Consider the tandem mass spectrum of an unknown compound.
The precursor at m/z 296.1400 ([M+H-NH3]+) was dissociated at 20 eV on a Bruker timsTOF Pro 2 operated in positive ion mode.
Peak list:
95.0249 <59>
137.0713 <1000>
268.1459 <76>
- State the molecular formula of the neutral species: C17H20N4O2
- What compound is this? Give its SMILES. C(C)(C)n1cc(C(=O)N2Cc3ccccc3CC2C(N)=O)cn1
